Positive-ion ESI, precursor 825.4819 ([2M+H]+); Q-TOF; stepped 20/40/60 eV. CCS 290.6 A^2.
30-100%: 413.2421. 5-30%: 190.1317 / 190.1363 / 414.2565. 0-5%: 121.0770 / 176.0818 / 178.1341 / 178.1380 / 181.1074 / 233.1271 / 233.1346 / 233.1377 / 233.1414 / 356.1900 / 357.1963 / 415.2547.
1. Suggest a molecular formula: C22H29FN6O
2. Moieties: tertiary amine, aniline nitrogen, urea, benzene ring, pyridine, piperazine, aryl fluoride
3. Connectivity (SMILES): CN1CCN(c2ccc(CNC(=O)N3CCN(c4ccccc4F)CC3)cn2)CC1
